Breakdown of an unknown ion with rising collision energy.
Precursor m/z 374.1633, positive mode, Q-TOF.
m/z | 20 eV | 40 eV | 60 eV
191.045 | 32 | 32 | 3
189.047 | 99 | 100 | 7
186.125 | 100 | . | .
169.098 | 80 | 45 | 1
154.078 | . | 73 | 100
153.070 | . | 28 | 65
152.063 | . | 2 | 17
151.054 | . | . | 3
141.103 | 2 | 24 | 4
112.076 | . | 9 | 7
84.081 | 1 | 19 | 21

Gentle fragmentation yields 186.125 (C8H16N3O2+) as the main ion, while stronger fragmentation makes 154.078 (C12H10+) the main ion.
ADDUCT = [M+H]+
FRAGMENTS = 189.047 C12H10Cl+, 186.125 C8H16N3O2+, 169.098 C8H13N2O2+, 154.078 C12H10+, 153.070 C12H9+, 152.063 C12H8+, 141.103 C7H13N2O+, 84.081 C5H10N+
FORMULA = C20H24ClN3O2
SMILES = CNC(=O)C1CCCN(C(=O)NC(C)c2ccc(Cl)c3ccccc23)C1
NAME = N1-[1-(4-chloronaphthalen-1-yl)ethyl]-N3-methylpiperidine-1,3-dicarboxamide
